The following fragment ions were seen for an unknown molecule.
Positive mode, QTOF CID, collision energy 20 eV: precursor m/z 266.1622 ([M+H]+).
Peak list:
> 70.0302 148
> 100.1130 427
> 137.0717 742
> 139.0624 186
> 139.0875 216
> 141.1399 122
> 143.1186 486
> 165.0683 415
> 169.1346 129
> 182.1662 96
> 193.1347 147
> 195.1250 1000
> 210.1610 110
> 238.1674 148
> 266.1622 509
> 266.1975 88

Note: [M+H]+ assumed; M = 266.1622 - 1.0073 = 265.1549 Da.
9 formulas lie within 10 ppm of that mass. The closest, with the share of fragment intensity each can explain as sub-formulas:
C10H24N3O3P -2.3 ppm, 78%
C12H19N5O2 +4.0 ppm, 100%
C7H20ClN9 +7.2 ppm, 68%
Fragment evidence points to C12H19N5O2; deviation +4.0 ppm, 6 rings plus double bonds.
Fragment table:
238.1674 C11H20N5O+, loss of carbon monoxide (CO)
195.1250 C9H15N4O+, loss of C3H5NO
169.1346 C9H17N2O+, loss of C3H3N3O
143.1186 C7H15N2O+, loss of C5H5N3O
139.0875 C7H11N2O+, loss of C5H9N3O
139.0624 C5H7N4O+, loss of C7H13NO
137.0717 C7H9N2O+, loss of C5H11N3O
100.1130 C6H14N+, loss of C6H6N4O2
70.0302 C3H4NO+, loss of C9H16N4O
Compound: CC(C)CN1CCN(C(=O)c2c[nH]nn2)C(C)C1=O; Formula: C12H19N5O2
